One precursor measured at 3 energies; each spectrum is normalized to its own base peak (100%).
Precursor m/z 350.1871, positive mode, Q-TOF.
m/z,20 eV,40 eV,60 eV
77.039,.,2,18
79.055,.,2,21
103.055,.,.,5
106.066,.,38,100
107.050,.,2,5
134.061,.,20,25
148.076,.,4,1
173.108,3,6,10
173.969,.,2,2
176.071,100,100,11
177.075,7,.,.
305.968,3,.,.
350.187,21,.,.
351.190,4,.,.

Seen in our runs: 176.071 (C10H10NO2+) tops the low-energy scan, 106.066 (C7H8N+) tops the high-energy scan.
1. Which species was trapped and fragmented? [M+H]+
2. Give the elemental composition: C21H23N3O2
3. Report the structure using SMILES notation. CC(=O)NCc1cccc(C(=O)N2CCN(C3CC3)c3ccccc32)c1
